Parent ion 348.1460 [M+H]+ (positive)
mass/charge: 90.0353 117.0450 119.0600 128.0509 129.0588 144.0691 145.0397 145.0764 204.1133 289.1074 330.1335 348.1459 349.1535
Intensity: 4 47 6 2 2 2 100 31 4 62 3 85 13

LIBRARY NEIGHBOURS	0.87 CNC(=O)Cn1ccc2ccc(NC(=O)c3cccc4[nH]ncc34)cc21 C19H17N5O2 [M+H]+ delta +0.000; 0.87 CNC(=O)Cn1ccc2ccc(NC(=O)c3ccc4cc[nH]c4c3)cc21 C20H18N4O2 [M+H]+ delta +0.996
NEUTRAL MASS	347.1382
CANDIDATE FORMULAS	C19H17N5O2 (+1.4 ppm), C15H25NO6S (-4.4 ppm), C16H23F2NO3S (+5.9 ppm), C13H28Cl2FN3S (+6.4 ppm); 63 CHNOPSFCl formulas within 10 ppm
FORMULA	C19H17N5O2
FRAGMENTS	330.1335 C19H16N5O+, 289.1074 C17H13N4O+, 204.1133 C11H14N3O+, 145.0764 C9H9N2+, 145.0397 C8H5N2O+, 119.0600 C7H7N2+, 117.0450 C7H5N2+
SMILES	CNC(=O)Cn1ccc2ccc(NC(=O)c3ccc4[nH]cnc4c3)cc21
NAME	N-{1-[(methylcarbamoyl)methyl]-1H-indol-6-yl}-1H-1,3-benzodiazole-5-carboxamide
INSTRUMENT	Bruker timsTOF Pro 2
COLLISION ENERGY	stepped 20/40/60 eV
CCS	186.7
